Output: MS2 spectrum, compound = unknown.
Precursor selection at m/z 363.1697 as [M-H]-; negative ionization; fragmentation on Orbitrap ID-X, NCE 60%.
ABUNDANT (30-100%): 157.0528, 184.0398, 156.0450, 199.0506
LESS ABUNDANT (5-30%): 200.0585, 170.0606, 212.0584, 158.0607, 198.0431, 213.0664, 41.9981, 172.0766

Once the [M-H]- adduct is accounted for, M = 363.1697 + 1.0073 = 364.1770 Da.
Only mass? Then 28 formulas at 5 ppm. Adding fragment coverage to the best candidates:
C15H21FN8O2 -0.5 ppm, 100%
C12H25ClF4N6 +1.2 ppm, 68%
C16H25N6O2P -1.9 ppm, 100%
C17H25ClN6O -2.4 ppm, 57%
C22H24N2O3 -4.7 ppm, 100%
Equal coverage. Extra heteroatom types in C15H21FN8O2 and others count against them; C22H24N2O3 stands (-4.7 ppm, RDBE 12).
Fragment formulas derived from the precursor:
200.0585 C11H8N2O2-, loss of C11H15O
199.0506 C11H7N2O2-, loss of C11H16O
184.0398 C11H6NO2-, loss of C11H17NO
157.0528 C10H7NO-, loss of C12H16NO2
156.0450 C10H6NO-, loss of C12H17NO2
Observed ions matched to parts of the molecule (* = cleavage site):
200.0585 *NC(=O)C=Cc1c[nH]c2c(O*)cccc12
199.0506 *NC(=O)C=Cc1c[nH]c2c(O*)cccc12
184.0398 *Oc1cccc2c(C=CC(*)=O)c[nH]c12
157.0528 *C=Cc1c[nH]c2c(O*)cccc12
Our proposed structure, CCOc1ccccc1CCNC(=O)C=Cc1c[nH]c2c(OC)cccc12, matches the formula C22H24N2O3.
